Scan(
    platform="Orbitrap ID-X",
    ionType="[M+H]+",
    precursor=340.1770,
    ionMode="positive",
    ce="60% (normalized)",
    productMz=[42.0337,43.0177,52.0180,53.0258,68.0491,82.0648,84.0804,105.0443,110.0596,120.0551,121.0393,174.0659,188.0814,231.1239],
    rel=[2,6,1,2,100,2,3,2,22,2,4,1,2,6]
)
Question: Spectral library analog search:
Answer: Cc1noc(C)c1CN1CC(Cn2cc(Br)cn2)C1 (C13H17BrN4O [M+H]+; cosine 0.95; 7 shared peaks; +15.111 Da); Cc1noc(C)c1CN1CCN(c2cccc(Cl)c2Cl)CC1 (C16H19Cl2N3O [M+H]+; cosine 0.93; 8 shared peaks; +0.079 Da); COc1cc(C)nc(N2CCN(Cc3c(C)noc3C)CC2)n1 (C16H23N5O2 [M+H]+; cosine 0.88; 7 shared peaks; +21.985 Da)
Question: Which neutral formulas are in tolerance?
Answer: C18H21N5O2 (+0.6 ppm), C14H26FNO7 (+1.2 ppm), C18H29NOS2 (+2.0 ppm), C12H27Cl2N7 (-2.3 ppm), C16H26N3O3P (-4.3 ppm); 17 CHNOPSFCl formulas within 5 ppm
Question: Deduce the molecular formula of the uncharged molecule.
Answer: C18H21N5O2
Question: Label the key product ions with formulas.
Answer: 231.1239 C12H15N4O+; 121.0393 C6H5N2O+; 110.0596 C6H8NO+; 68.0491 C4H6N+
Question: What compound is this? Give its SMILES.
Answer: Cc1noc(C)c1CN1CCCC(c2nc(-c3ccncc3)no2)C1
